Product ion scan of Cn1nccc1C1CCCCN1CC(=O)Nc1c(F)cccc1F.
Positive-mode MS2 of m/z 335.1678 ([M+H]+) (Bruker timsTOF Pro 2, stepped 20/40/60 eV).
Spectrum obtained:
strong (>30%): 135.093 149.108 178.135 335.168 [C17H21F2N4O+]
medium (5-30%): 95.062 96.079 133.077 253.116 [C13H15F2N2O+]
weak (<5%): 82.066 [C5H8N+] 94.066 108.081 [C7H10N+] 109.078 121.078 161.108 [C10H13N2+] 239.100 [C12H13F2N2O+]
CCS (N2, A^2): 172.9
